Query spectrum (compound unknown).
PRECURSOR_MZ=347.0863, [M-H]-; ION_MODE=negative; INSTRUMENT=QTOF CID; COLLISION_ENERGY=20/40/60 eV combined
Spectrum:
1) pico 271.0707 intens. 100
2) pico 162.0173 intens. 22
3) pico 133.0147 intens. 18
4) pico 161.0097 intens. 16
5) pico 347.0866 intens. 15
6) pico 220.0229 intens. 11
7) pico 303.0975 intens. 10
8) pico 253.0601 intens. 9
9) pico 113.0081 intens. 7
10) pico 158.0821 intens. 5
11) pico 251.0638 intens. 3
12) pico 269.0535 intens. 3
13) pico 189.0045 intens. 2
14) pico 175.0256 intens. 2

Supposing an [M-H]- ion, M works out to 347.0863 + 1.0073 = 348.0936 Da.
Taking C14H15F3N2O5 from the 111 candidates at 10 ppm (+0.8 ppm error, RDBE 7).
Observed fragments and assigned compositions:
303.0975 C13H14F3N2O3-, loss of carbon dioxide (CO2)
271.0707 C12H10F3N2O2-, loss of C2H4O3
253.0601 C12H8F3N2O-, loss of C2H6O4
162.0173 C6H3F3NO-, loss of C8H11NO4
161.0097 C6H2F3NO-, loss of C8H12NO4
Verdict: COCC1(C(=O)O)CCCN1C(=O)c1ccc(C(F)(F)F)[nH]c1=O (formula C14H15F3N2O5).
